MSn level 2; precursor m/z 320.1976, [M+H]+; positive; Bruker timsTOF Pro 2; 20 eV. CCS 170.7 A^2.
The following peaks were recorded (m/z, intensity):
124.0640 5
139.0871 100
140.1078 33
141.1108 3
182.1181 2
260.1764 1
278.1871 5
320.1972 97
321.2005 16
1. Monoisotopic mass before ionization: 319.1896
2. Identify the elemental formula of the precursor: C17H26N3O3+
3. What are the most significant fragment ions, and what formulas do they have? 278.1871 C15H24N3O2+, 140.1078 C8H14NO+, 139.0871 C7H11N2O+, 124.0640 C6H8N2O+
4. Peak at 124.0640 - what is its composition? C6H8N2O+
5. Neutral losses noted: C2H2O (ketene) to 278.1871
6. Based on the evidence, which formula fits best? C17H25N3O3
7. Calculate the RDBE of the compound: 7
8. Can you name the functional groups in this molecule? amide; methoxy; pyridine; piperidine
9. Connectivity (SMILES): COc1ncc(C)cc1NC(=O)CCC1CCN(C(C)=O)CC1
